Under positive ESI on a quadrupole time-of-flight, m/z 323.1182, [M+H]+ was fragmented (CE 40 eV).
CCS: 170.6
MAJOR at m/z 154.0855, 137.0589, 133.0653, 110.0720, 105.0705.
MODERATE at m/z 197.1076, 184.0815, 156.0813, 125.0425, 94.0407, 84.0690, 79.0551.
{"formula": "C14H18N4O3S", "smiles": "CCn1cc(NS(=O)(=O)c2ccc(C)cc2C)c(C(N)=O)n1"}
